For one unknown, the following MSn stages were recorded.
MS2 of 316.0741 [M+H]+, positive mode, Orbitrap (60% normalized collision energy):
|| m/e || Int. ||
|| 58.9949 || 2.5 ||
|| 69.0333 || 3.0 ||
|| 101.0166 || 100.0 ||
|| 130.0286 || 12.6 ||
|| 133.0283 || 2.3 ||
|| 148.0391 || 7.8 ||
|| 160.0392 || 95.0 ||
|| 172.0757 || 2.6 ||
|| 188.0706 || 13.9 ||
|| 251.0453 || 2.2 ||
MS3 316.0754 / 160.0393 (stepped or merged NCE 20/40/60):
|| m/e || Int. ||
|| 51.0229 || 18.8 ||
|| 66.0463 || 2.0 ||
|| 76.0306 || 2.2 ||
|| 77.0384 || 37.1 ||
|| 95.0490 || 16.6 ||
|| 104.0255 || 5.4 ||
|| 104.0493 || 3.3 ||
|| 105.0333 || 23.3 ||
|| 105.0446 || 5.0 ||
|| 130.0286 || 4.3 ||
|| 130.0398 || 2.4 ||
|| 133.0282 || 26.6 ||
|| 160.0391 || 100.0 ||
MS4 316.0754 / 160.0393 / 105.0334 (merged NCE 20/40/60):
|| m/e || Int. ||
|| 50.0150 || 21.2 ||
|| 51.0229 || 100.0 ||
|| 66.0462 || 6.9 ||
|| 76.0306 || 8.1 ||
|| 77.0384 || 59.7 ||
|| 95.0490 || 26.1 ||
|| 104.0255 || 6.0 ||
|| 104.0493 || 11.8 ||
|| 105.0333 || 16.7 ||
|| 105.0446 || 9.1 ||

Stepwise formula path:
C15H14N3O3S+, minus C6H8N2OS gives C9H6NO2+, minus C2HNO gives C7H5O+
Question: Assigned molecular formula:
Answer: C15H13N3O3S
Question: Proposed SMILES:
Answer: O=C(CCCN1C(=O)c2ccccc2C1=O)Nc1nccs1
Question: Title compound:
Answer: 4-(1,3-dioxo-2,3-dihydro-1H-isoindol-2-yl)-N-(1,3-thiazol-2-yl)butanamide
